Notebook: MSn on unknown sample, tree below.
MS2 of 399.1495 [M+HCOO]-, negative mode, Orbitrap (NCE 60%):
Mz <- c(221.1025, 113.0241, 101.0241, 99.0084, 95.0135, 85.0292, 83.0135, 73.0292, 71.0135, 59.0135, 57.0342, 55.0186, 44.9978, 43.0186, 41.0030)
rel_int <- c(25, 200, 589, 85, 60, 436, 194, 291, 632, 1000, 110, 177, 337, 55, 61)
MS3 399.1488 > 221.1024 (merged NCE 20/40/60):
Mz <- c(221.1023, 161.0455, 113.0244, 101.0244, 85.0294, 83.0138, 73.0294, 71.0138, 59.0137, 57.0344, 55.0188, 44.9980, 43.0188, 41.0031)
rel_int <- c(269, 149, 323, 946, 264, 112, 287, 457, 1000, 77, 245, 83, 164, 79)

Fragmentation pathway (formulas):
C15H27O12- -(C6H10O6)-> C9H17O6-
Question: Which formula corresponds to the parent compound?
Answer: C14H26O10
Question: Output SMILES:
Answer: C(C)COC1OC(CO)C(O)C(O)C1OC1OCC(O)C(O)C1O
